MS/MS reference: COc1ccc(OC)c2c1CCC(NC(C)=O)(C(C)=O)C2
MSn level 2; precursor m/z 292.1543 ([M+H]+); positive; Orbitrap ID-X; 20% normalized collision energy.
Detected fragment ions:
<p m="250.144" h="1000"/>, <p m="189.091" h="665"/>, <p m="233.117" h="428"/>, <p m="292.154" h="370"/>, <p m="191.107" h="118"/>, <p m="232.133" h="90"/>, <p m="204.102" h="84"/>, <p m="43.018" h="38"/>, <p m="215.107" h="31"/>, <p m="60.044" h="28"/>, <p m="274.144" h="24"/>, <p m="102.055" h="20"/>
